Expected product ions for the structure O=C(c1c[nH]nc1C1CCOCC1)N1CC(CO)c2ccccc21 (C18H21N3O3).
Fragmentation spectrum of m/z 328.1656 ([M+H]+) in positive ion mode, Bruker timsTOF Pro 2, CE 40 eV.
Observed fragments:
[133.076; 999 | 132.080; 345 | 161.072; 299 | 106.066; 242 | 151.087; 166 | 135.056; 119 | 179.082; 118 | 149.071; 98 | 150.092; 96 | 130.065; 91 | 121.077; 76 | 107.061; 74 | 123.092; 66 | 135.092; 62 | 116.049; 60 | 137.072; 59 | 117.057; 58 | 79.054; 49 | 81.045; 36]
